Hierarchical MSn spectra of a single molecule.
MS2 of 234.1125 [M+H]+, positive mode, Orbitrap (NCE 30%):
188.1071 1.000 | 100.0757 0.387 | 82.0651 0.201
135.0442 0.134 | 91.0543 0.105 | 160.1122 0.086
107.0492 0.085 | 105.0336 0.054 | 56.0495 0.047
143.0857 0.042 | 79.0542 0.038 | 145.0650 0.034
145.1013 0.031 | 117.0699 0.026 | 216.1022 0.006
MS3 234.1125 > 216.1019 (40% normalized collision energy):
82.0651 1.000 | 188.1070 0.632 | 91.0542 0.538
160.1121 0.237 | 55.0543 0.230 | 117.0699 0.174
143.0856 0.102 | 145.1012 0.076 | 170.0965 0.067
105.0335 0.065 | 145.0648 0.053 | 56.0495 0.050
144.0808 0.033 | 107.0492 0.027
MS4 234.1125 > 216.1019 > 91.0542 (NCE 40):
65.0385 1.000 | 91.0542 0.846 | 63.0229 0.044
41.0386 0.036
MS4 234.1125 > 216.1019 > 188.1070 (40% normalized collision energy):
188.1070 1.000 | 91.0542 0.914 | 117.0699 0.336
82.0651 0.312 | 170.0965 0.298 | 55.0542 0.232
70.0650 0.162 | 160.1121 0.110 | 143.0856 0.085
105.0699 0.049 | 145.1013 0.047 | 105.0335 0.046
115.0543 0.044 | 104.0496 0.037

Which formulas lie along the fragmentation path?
C13H16NO3+ -(H2O)-> C13H14NO2+ -(C6H7NO2)-> C7H7+
C13H16NO3+ -(H2O)-> C13H14NO2+ -(CO)-> C12H14NO+
- Provide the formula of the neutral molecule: C13H15NO3
- Structural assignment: O=C(O)C(c1ccccc1)N1CCCCC1=O
- Any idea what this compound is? 2-(2-oxopiperidin-1-yl)-2-phenylacetic acid
